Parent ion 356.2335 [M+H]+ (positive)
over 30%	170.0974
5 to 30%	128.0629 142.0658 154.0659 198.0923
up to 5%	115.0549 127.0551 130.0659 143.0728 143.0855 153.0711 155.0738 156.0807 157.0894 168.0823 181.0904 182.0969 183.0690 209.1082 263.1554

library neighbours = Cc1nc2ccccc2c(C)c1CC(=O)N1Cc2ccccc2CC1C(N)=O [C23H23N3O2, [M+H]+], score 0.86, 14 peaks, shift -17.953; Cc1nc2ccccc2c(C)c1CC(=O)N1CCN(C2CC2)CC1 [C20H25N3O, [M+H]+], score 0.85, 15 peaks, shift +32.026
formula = C21H29N3O2
precursor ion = C21H30N3O2+
fragments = 198.0923 C13H12NO+; 170.0974 C12H12N+; 142.0658 C10H8N+
smiles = Cc1nc2ccccc2c(C)c1CC(=O)N1CCC(OCCCN)CC1
instrument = Bruker timsTOF Pro 2
collision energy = 60 eV
ccs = 188.4
